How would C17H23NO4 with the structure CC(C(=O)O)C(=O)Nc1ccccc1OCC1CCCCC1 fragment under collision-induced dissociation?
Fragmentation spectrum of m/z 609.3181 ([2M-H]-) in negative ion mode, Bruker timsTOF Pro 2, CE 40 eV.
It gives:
>30% at m/z 204.139.
5-30% at m/z 204.135 260.165.
